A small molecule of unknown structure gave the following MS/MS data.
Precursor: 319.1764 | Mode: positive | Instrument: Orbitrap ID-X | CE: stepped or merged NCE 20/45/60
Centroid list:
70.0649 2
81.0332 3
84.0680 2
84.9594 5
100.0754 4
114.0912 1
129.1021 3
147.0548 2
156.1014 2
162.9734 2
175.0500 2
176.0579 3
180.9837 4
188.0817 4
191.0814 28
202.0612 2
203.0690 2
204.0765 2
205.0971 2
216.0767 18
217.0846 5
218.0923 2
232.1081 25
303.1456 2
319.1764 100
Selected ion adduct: [M+H]+
What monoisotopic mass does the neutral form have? 318.1692
Identify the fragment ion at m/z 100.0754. C5H10NO+
Molecular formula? C16H22N4O3
Identify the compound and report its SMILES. COc1cc2ncnc(N3CCN(CCO)CC3)c2cc1OC
